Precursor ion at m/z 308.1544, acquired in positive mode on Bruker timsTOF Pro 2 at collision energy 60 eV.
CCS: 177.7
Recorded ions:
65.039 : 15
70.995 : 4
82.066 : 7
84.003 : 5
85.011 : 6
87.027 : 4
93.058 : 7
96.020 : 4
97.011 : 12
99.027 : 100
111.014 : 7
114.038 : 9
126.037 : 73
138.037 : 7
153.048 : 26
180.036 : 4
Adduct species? [M+H]+. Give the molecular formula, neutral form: C14H21N5OS. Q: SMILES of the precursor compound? N(C)(Cc1ncc(CC)s1)C(=O)c1cn(C(C)(C)C)nn1.
